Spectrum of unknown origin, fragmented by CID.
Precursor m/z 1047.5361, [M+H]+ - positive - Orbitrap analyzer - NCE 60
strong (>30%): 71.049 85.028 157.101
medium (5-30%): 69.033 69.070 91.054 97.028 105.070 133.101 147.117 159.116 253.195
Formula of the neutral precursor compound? C51H82O22
Structure, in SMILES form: CC1=C(CCC(C)COC2OC(CO)C(O)C(O)C2O)OC2CC3C4CC=C5CC(OC6OC(CO)C(O)C(OC7OC(CO)C(O)C(O)C7O)C6OC6OC(C)C(O)C(O)C6O)CCC5(C)C4CCC3(C)C12
Chemical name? Pseudoprotogracillin
Reported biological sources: Dioscorea futschauensis
